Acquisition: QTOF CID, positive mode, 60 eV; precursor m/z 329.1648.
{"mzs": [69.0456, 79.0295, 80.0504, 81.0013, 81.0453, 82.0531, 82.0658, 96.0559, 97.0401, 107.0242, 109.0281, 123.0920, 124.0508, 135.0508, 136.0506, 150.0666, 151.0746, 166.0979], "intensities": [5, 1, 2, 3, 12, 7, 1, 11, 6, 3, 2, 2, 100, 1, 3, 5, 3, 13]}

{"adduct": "[M+H]+", "candidate_formulas": "C14H22ClFN6 (-1.0 ppm), C16H25ClF4 (-1.7 ppm), C14H24N4O3S (+1.9 ppm), C12H29N2O4PS (-3.2 ppm), C13H27Cl2FN4 (-6.6 ppm); 42 CHNOPSFCl formulas within 10 ppm", "formula": "C14H24N4O3S", "precursor_ion": "C14H25N4O3S+", "rdbe": "5", "smiles": "C(=O)(Nc1cn(C)nc1C(C)C)N1CCS(=O)(=O)CC(C)C1"}
